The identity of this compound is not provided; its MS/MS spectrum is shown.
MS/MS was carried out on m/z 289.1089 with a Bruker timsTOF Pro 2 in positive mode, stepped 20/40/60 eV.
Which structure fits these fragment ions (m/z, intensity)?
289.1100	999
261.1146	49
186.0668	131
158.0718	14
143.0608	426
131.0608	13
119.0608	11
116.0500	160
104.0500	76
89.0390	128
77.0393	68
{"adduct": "[M+H]+", "formula": "C17H12N4O", "smiles": "Cc1ccc2ncn3nc(-c4ccccc4)c(=O)nc3c2c1"}
